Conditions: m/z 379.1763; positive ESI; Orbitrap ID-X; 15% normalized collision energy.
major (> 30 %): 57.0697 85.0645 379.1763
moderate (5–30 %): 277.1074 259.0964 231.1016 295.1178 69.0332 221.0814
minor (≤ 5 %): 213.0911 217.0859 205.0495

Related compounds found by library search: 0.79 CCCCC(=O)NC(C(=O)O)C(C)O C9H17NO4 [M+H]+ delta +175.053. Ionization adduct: [M+H]+. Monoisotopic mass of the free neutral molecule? 378.1679. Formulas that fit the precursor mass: C21H22N4O3 (-0.4 ppm), C12H24FN8O3P (-0.7 ppm), C20H26O7 (+3.1 ppm); 43 CHNOPSFCl formulas within 5 ppm. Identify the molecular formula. C20H26O7. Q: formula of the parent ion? C20H27O7+. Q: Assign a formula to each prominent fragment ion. 295.1178 C15H19O6+, 277.1074 C15H17O5+, 259.0964 C15H15O4+, 231.1016 C14H15O3+, 221.0814 C12H13O4+, 85.0645 C5H9O+, 69.0332 C4H5O+, 57.0697 C4H9+. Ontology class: Prenol lipids / Terpene lactones. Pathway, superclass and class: Terpenoids; Sesquiterpenoids; Germacrane sesquiterpenoids. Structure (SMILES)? C=C1C(=O)OC2C1CC(=O)C(C)C(O)(C(=O)C=CC)C2OC(=O)C(C)CC. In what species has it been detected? Ratibida columnifera.
